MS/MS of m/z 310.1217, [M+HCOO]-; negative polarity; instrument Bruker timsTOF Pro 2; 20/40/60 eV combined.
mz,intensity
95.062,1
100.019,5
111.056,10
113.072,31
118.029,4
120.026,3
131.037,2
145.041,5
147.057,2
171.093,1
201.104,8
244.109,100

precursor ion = C14H17FN3O4-
fragments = 244.109 C13H14N3O2-, 201.104 C12H13N2O-, 113.072 C5H9N2O-, 111.056 C5H7N2O-, 100.019 C7H2N-
formula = C13H16FN3O2
groups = alcohol, nitrile, urea, benzene ring, aryl fluoride
name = 1-[(5-cyano-2-fluorophenyl)methyl]-3-(1-hydroxybutan-2-yl)urea
smiles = OCC(CC)NC(=O)NCc1cc(C#N)ccc1F
